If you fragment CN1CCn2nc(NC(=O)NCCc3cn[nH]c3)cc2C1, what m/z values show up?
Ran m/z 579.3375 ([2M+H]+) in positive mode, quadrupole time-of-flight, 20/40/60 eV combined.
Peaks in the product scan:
<moz>95.0604 112.0859 153.1163 179.0941 290.1737</moz>
<rel>10 4 4 21 100</rel>
Collision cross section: 247.3
